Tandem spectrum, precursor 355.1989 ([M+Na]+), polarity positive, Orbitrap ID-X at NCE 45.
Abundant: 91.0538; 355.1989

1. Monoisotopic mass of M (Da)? 332.2100
2. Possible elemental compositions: C17H30F2N2S (-0.3 ppm), C19H28N2O3 (-0.9 ppm), C12H28N8OS (-3.0 ppm), C16H29FN2O4 (-4.4 ppm); 10 CHNOPSFCl formulas within 5 ppm
3. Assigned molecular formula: C19H28N2O3
4. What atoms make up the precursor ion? C19H28N2NaO3+
5. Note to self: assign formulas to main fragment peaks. 91.0538 C7H7+
6. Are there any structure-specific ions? 91.0538 = benzyl/tropylium
7. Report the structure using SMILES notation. CC(C)C(NC(=O)OCc1ccccc1)C(=O)NC1CCCCC1
